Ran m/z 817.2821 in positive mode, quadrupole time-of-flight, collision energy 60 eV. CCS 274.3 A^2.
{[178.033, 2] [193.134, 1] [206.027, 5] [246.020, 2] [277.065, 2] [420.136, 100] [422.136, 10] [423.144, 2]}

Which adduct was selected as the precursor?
[2M+Na]+
State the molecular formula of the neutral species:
C21H23N3O3S
Annotation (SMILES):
Cc1ccc(C)c(NC(=O)CN(C)C(=O)CN2C(=O)CSc3ccccc32)c1
